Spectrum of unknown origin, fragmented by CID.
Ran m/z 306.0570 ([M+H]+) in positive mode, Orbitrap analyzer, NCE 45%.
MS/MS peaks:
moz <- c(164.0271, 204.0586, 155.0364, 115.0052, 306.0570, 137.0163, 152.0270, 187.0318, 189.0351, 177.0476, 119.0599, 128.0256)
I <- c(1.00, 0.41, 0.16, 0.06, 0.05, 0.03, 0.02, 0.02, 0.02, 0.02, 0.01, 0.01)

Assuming [M+H]+, subtracting the adduct gives 306.0570 - 1.0073 = 305.0497 Da for the neutral.
Searched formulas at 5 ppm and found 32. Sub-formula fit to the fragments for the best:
C11H8FN7OS +0.7 ppm, 100%
C13H12ClN5S -1.5 ppm, 100%
C10H10ClF2N5O2 +2.0 ppm, 100%
C9H10F2N5O3P +2.6 ppm, 100%
C8H6F3N7O3 +4.3 ppm, 100%
In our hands C13H12ClN5S and C8H6F3N7O3 covered the product ions equally; we went with C13H12ClN5S (-1.5 ppm, RDBE 10).
Assign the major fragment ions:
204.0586 C10H10N3S+, loss of C3H3ClN2
164.0271 C7H6N3S+, loss of C6H7ClN2
155.0364 C7H8ClN2+, loss of C6H5N3S
115.0052 C4H4ClN2+, loss of C9H9N3S
Pieces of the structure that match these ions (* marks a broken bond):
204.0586 *CC1CN(c2ncnc3ccsc23)C1
155.0364 *CC(C*)Cn1cc(Cl)cn1
115.0052 *Cn1cc(Cl)cn1
Everything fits Clc1cnn(CC2CN(c3ncnc4ccsc34)C2)c1, a C13H12ClN5S molecule.
